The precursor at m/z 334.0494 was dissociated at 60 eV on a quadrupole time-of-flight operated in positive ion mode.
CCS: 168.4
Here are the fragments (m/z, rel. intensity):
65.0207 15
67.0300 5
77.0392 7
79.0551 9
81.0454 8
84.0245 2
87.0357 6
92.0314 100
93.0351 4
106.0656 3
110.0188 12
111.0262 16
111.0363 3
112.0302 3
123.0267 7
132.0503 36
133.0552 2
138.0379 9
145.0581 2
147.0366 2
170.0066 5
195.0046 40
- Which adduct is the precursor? [M+H]+
- Based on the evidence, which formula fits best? C12H13F2N3O2S2
- Suggested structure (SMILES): O=S(=O)(c1cnn(CC(F)F)c1)N1CCc2sccc2C1
